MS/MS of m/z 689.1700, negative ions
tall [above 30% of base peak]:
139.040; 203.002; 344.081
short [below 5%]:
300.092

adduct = [2M-H]-
formula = C14H19NO7S
precursor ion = C28H37N2O14S2-
fragments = 344.081 C14H18NO7S-, 203.002 C7H7O5S-, 139.040 C7H7O3-
smiles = COC(=O)c1cc(S(=O)(=O)N2CCCCC2(C)C(=O)O)oc1C
instrument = Bruker timsTOF Pro 2
collision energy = stepped 20/40/60 eV
ccs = 236.2
